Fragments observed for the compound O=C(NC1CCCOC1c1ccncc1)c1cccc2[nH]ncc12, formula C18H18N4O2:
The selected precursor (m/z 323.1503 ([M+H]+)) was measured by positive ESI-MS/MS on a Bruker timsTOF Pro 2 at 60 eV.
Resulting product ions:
80.0498:33[C5H6N+] 106.0655:174[C7H8N+] 134.0605:999[C8H8NO+] 162.0919:62[C10H12NO+]
